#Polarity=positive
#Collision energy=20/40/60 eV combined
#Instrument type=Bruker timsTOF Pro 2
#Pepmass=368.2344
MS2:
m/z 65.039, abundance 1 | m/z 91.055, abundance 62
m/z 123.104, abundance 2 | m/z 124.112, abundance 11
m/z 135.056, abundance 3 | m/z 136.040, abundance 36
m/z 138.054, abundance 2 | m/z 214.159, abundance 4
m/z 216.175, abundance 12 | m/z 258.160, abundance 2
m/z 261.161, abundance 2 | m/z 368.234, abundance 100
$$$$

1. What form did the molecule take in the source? [M+H]+
2. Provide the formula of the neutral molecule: C22H29N3O2
3. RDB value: 10
4. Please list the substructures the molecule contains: amide, tertiary amine, benzene ring, pyridine, piperidine
5. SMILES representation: CCC1(CNC(=O)c2cccn(C)c2=O)CCN(Cc2ccccc2)CC1
